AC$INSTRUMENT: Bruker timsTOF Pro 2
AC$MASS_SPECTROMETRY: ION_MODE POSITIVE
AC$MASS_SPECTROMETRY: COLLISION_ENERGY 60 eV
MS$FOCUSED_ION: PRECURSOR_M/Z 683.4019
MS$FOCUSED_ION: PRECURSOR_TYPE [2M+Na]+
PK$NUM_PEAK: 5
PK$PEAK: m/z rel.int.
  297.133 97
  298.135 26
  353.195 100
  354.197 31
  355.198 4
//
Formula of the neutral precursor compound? C18H26N4O2. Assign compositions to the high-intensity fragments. 353.195 C18H26N4NaO2+, 297.133 C14H18N4NaO2+. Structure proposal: c1(C(=O)NCC(C)Cc2ccc(OC)cc2)cn(C(C)(C)C)nn1. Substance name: 1-tert-butyl-N-[3-(4-methoxyphenyl)-2-methylpropyl]-1H-1,2,3-triazole-4-carboxamide.
